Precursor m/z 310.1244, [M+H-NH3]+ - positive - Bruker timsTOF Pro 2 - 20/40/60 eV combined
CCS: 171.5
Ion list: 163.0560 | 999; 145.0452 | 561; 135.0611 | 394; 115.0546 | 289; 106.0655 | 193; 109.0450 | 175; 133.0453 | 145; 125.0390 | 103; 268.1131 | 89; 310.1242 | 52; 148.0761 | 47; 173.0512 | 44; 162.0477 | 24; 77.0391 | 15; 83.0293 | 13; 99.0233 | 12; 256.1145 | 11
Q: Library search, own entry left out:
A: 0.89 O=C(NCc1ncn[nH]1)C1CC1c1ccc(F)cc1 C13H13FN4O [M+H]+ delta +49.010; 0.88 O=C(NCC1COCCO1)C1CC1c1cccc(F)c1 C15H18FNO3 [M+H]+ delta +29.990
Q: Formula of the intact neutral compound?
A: C19H19FN2O2
Q: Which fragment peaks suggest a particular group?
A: 109.0450 = fluorobenzyl
Q: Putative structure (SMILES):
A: c1ccccc1N(CCC(N)=O)C(=O)C1CC1c1cccc(F)c1
